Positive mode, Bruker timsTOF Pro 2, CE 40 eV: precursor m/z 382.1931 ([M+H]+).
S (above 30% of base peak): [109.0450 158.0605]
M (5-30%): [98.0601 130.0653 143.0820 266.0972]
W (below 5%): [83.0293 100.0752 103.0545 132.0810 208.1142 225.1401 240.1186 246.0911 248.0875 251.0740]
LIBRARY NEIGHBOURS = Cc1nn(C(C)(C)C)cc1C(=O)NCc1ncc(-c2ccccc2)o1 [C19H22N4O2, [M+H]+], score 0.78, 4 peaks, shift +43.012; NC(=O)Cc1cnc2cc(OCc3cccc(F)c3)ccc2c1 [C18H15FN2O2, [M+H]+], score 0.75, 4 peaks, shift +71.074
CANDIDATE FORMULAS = C22H24FN3O2 (+1.5 ppm), C14H25F6N3O2 (+1.9 ppm), C20H29FNO3P (-2.8 ppm), C11H26F3N5O6 (+6.0 ppm); 63 CHNOPSFCl formulas within 10 ppm
FORMULA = C22H24FN3O2
PRECURSOR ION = C22H25FN3O2+
RDBE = 12
GROUPS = amide; tertiary amine; benzene ring; indole; morpholine; aryl fluoride
SMILES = Cc1ccc2cc(C(=O)NCC3CN(Cc4ccc(F)cc4)CCO3)[nH]c2c1
NAME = N-({4-[(4-fluorophenyl)methyl]morpholin-2-yl}methyl)-6-methyl-1H-indole-2-carboxamide
